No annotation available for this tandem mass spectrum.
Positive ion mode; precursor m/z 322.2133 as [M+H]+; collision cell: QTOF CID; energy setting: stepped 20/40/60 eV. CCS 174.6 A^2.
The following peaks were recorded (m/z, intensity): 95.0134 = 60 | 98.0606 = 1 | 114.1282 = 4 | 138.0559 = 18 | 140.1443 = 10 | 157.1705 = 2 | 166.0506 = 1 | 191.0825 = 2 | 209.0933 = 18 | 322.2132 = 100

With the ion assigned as [M+H]+, the free molecule has mass 322.2133 - 1.0073 = 321.2060.
There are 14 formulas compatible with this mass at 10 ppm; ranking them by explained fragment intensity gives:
C17H27N3O3 +2.4 ppm, 100%
C12H28ClN7O +5.1 ppm, 100%
C10H27N9OS +0.3 ppm, 49%
C15H32NO4P -2.7 ppm, 31%
C11H28N7O2P +5.6 ppm, 31%
Equal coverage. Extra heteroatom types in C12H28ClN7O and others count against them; C17H27N3O3 stands (+2.4 ppm, RDBE 6).
Which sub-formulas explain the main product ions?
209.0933 C10H13N2O3+, loss of C7H15N
140.1443 C9H18N+, loss of C8H10N2O3
138.0559 C7H8NO2+, loss of C10H20N2O
114.1282 C7H16N+, loss of C10H12N2O3
95.0134 C5H3O2+, loss of C12H25N3O
Interpreted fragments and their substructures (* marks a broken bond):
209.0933 *CCNC(=O)C(C)NC(=O)c1ccoc1
140.1443 *CCN1CCCC(C)(C)C1
138.0559 *C(C)NC(=O)c1ccoc1
114.1282 *N1CCCC(C)(C)C1
Candidate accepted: CC1(C)CCCN(CCNC(=O)C(C)NC(=O)c2ccoc2)C1, C17H27N3O3.
